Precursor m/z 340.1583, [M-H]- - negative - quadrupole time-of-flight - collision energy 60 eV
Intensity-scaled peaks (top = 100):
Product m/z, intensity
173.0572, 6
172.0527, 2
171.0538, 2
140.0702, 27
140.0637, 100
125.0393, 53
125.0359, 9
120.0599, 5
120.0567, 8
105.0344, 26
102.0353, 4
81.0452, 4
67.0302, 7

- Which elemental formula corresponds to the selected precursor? C18H19FN5O-
- Fragmentation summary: 140.0637 C6H7FN3-, 120.0567 C6H6N3-, 105.0344 C7H5O-
- Label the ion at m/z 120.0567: C6H6N3-
- Lost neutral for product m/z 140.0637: C12H12N2O
- Suggest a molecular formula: C18H20FN5O
- What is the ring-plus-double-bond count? 11
- Structural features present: lactam, aniline nitrogen, pyridine, pyrimidine, aryl fluoride
- Candidate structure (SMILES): CCc1ncnc(NC2CC(=O)N(C3CC3)C2c2cccnc2)c1F
